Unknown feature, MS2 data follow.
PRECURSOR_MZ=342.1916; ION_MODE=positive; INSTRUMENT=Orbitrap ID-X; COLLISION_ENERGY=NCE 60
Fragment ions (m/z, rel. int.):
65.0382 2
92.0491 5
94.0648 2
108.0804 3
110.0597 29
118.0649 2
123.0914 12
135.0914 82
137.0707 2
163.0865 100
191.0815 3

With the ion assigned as [M+H]+, the free molecule has mass 342.1916 - 1.0073 = 341.1843.
Exam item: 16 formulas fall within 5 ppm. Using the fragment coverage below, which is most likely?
C13H24ClN9 0.0 ppm, 86%
C15H27ClF3N3 -0.7 ppm, 41%
C18H23N5O2 -2.5 ppm, 100%
C16H22F3N5 +4.7 ppm, 45%
Fragments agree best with C18H23N5O2, which has 10 rings plus double bonds and a -2.5 ppm error.
Peak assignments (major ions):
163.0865 C9H11N2O+, loss of C9H13N3O
135.0914 C8H11N2+, loss of C10H13N3O2
123.0914 C7H11N2+, loss of C11H13N3O2
92.0491 C6H6N+, loss of C12H18N4O2
Portions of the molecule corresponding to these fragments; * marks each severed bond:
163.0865 *C(C)n1nc2c(cc1=O)CCC2
135.0914 *Cc1cccnc1N(C)C
123.0914 *c1cccnc1N(C)C
92.0491 *Cc1cccnc1*
ID: n1(C(C)C(=O)NCc2cccnc2N(C)C)nc2c(cc1=O)CCC2  FORMULA: C18H23N5O2
